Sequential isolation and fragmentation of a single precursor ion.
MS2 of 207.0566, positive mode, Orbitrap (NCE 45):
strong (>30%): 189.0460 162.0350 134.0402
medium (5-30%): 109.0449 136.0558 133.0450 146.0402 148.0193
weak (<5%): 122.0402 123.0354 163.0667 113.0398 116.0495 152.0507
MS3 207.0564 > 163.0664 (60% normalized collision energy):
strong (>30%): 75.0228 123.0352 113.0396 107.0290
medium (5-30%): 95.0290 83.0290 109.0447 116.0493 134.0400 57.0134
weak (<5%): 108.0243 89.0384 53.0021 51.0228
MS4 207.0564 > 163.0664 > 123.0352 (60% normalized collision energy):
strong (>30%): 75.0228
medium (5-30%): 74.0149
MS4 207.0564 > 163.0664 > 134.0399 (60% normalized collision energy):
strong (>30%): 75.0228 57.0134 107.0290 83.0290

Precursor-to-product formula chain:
C10H8FN2O2+ -(CO2)-> C9H8FN2+ -(C3H4)-> C6H4FN2+
C10H8FN2O2+ -(CO2)-> C9H8FN2+ -(CH3N)-> C8H5FN+
Q: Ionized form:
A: [M+H]+
Q: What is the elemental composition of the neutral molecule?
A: C10H7FN2O2
Q: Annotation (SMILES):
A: O=C(O)c1cn[nH]c1-c1ccc(F)cc1
